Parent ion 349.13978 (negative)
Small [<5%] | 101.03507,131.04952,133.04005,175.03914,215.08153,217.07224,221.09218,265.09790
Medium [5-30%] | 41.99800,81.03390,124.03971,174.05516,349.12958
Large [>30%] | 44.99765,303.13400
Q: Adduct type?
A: [M+HCOO]-
Q: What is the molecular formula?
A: C16H20N2O4
Q: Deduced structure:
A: Cc1occc1C(=O)NCCCCNC(=O)c1ccoc1C
Q: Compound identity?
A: 2-methyl-N-{4-[(2-methyl-3-furoyl)amino]butyl}-3-furamide
Q: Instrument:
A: Orbitrap ID-X
Q: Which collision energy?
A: NCE 30%
